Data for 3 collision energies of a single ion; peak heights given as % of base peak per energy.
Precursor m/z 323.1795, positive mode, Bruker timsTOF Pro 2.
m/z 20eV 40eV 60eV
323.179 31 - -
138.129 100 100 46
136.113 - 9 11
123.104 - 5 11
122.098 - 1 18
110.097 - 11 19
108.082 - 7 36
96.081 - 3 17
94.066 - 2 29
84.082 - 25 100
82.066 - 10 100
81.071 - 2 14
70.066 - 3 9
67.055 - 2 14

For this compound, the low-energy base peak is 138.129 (C9H16N+) and the high-energy base peak is 84.082 (C5H10N+).
- Adduct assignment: [M+H]+
- What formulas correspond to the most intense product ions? 138.129 C9H16N+, 136.113 C9H14N+, 123.104 C8H13N+, 122.098 C8H12N+, 110.097 C7H12N+, 108.082 C7H10N+, 96.081 C6H10N+, 94.066 C6H8N+
- Top-ranked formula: C17H26N2O2S
- 2D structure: C=C(C)CN1CCC(Nc2ccc(S(=O)(=O)CC)cc2)CC1
